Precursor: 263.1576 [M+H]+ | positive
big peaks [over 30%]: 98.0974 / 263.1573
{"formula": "C12H20F2N2O2", "groups": "amide; alcohol; tertiary amine; pyrrolidine", "smiles": "CCN(CC(=O)N1CC(F)(F)CC1CO)C1CC1", "instrument": "Bruker timsTOF Pro 2", "collision_energy": "stepped 20/40/60 eV"}
